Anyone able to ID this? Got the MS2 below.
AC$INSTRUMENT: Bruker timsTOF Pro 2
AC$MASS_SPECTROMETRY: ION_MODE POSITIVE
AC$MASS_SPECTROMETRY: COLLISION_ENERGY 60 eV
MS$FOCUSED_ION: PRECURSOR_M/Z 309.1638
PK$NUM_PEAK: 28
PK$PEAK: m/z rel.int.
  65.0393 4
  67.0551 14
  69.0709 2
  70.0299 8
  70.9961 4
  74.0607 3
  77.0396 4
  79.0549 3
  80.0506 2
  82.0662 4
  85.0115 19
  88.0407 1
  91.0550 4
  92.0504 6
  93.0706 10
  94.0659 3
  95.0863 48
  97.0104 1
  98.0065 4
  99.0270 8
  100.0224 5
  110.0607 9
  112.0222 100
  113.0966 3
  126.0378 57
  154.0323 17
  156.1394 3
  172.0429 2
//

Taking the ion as [M+H]+, the neutral mass is 309.1638 - 1.0073 = 308.1565 Da.
10 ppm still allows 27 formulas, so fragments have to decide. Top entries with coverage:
C16H24N2O2S +2.2 ppm, 100%
C9H21FN8OS +7.2 ppm, 100%
C11H22F2N6S -9.6 ppm, 92%
Result: C16H24N2O2S (+2.2 ppm, RDBE 6). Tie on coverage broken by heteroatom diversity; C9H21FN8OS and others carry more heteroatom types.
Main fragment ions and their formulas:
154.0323 C7H8NOS+, loss of C9H17NO
126.0378 C6H8NS+, loss of C10H17NO2
112.0222 C5H6NS+, loss of C11H19NO2
110.0607 C6H8NO+, loss of C10H17NOS
95.0863 C7H11+, loss of C9H14N2O2S
93.0706 C7H9+, loss of C9H16N2O2S
67.0551 C5H7+, loss of C11H18N2O2S
The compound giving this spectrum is 3-(4-methyl-1,3-thiazol-5-yl)-1-{1-oxa-4-azaspiro[5.5]undecan-4-yl}propan-1-one, C16H24N2O2S, SMILES Cc1ncsc1CCC(=O)N1CCOC2(CCCCC2)C1.
